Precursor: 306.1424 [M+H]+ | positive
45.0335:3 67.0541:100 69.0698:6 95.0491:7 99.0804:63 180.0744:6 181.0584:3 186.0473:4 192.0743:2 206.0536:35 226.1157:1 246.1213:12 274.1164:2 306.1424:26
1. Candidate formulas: C13H18F3N3O2 (0.0 ppm), C11H23N5OS2 (+2.4 ppm), C9H20N7O3P (-4.6 ppm); 11 CHNOPSFCl formulas within 5 ppm
2. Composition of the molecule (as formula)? C13H18F3N3O2
3. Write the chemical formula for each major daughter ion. 246.1213 C11H15F3N3+, 206.0536 C7H7F3N3O+, 186.0473 C7H6F2N3O+, 180.0744 C6H9F3N3+, 99.0804 C6H11O+, 95.0491 C6H7O+, 69.0698 C5H9+, 67.0541 C5H7+
4. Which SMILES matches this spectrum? COCC1(C(=O)Nc2c(C)c(C(F)(F)F)nn2C)CCC1
5. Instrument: Orbitrap ID-X
6. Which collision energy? NCE 30
